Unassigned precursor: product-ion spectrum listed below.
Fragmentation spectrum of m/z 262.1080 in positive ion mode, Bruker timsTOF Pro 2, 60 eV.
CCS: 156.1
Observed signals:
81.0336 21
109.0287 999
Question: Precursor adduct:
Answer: [M+H]+
Question: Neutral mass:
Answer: 261.1001
Question: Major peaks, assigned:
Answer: 109.0287 C6H5O2+
Question: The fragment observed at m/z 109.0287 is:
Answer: C6H5O2+
Question: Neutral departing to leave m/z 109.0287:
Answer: C8H11NO2
Question: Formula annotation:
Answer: C14H15NO4
Question: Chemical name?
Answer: N-(2,5-dimethoxyphenyl)-5-methylfuran-2-carboxamide
Question: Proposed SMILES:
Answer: COc1ccc(OC)c(NC(=O)c2ccc(C)o2)c1
